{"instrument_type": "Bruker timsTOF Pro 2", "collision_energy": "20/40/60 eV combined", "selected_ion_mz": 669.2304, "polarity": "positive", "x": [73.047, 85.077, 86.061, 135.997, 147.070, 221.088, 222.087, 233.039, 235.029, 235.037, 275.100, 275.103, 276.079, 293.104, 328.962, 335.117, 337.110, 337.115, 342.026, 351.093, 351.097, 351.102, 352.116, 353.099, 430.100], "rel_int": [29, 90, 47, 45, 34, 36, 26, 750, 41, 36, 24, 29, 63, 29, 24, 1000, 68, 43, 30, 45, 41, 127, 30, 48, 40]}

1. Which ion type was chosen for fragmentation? [2M+H]+
2. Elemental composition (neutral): C15H18N4O3S
3. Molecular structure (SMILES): CC(=O)NCCNC(=O)c1ccc(SCc2nc(C)no2)cc1
